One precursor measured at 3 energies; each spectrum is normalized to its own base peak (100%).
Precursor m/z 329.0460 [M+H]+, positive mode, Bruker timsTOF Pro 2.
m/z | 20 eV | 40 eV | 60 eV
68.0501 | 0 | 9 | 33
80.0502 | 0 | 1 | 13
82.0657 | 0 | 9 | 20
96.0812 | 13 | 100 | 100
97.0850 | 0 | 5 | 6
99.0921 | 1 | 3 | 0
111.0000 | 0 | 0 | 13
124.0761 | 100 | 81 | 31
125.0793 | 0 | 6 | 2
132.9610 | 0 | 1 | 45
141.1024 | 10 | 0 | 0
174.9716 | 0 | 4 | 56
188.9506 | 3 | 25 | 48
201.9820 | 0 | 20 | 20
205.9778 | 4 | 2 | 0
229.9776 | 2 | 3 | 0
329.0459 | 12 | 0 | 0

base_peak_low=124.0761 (C7H10NO+); base_peak_high=96.0812 (C6H10N+)
Formula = C14H14Cl2N2O3
Name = 2,4-dichloro-N-(1-cyclopropyl-5-oxopyrrolidin-3-yl)-6-hydroxybenzamide
Smiles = O=C(NC1CC(=O)N(C2CC2)C1)c1c(O)cc(Cl)cc1Cl
